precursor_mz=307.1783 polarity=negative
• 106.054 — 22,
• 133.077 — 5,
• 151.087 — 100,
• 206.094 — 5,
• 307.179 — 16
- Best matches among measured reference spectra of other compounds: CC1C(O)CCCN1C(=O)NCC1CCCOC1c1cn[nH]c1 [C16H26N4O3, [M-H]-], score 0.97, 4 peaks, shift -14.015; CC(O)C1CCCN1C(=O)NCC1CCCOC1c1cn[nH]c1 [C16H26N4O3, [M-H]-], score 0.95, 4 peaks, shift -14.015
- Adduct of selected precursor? [M-H]-
- Which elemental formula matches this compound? C15H24N4O3
- Annotated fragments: 206.094 C10H12N3O2-; 151.087 C8H11N2O-; 133.077 C8H9N2-; 106.054 C6H6N2-
- Assign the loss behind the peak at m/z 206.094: C5H11NO
- Annotation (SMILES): C(NC(=O)N1CCCC1CO)C1CCCOC1c1cn[nH]c1
- MS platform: Bruker timsTOF Pro 2
- Energy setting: 20/40/60 eV combined
